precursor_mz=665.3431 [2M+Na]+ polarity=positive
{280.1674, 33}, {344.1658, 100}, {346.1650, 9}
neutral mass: 321.1763
formula: C18H27NO2S
smiles: Cc1ccccc1C1(CNC(=O)CCS(C)=O)CCCCC1
name: 3-methanesulfinyl-N-{[1-(2-methylphenyl)cyclohexyl]methyl}propanamide
instrument: Bruker timsTOF Pro 2
collision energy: 20/40/60 eV combined
ccs: 260.1
